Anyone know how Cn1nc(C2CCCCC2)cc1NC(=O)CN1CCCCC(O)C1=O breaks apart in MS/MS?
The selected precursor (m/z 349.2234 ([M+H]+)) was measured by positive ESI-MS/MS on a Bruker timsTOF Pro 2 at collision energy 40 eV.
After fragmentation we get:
180.151 (100, C10H18N3+), 170.082 (5, C8H12NO3+), 142.087 (15, C7H12NO2+), 114.092 (23, C6H12NO+), 98.072 (12, C4H8N3+)
